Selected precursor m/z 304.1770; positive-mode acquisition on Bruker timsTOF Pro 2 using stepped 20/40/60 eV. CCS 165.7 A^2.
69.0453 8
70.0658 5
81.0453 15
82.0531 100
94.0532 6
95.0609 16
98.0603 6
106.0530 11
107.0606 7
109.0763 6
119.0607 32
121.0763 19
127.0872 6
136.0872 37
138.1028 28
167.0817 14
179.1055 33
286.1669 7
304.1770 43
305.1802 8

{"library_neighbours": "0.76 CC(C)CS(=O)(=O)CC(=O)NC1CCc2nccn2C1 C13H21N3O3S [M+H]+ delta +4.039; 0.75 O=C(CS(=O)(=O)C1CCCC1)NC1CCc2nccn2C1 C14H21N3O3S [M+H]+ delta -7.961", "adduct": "[M+H]+", "neutral_mass": "303.1695", "candidate_formulas": "C7H23ClFN9O (-0.3 ppm), C15H21N5O2 (+0.7 ppm), C10H24F3N5S (-2.4 ppm), C10H22ClN9 (+3.5 ppm); 14 CHNOPSFCl formulas within 10 ppm", "formula": "C15H21N5O2", "smiles": "Cc1nn(C)c(C)c1OCC(=O)N1CCCC1c1ncc[nH]1"}
